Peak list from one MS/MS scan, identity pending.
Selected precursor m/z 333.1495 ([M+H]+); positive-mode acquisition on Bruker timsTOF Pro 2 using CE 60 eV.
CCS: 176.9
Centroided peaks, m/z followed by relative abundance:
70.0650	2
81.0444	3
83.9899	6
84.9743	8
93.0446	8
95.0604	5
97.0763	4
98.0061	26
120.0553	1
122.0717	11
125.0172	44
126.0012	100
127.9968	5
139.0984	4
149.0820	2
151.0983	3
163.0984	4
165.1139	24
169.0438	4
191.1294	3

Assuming [M+H]+, subtracting the adduct gives 333.1495 - 1.0073 = 332.1422 Da for the neutral.
Elemental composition C15H20N6OS (+0.9 ppm, RDBE 9), picked from 53 formulas within 10 ppm.
Working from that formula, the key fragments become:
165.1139 C8H13N4+, loss of C7H8N2OS
126.0012 C5H4NOS+, loss of C10H17N5
125.0172 C5H5N2S+, loss of C10H16N4O
122.0717 C6H8N3+, loss of C9H13N3OS
98.0061 C4H4NS+, loss of C11H17N5O
Assign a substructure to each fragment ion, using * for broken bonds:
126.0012 *C(=O)c1csc(C)n1
122.0717 *c1ccnc(N(C)C)n1
98.0061 *c1csc(C)n1
Our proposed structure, Cc1nc(C(=O)N2CCN(c3ccnc(N(C)C)n3)CC2)cs1, matches the formula C15H20N6OS.
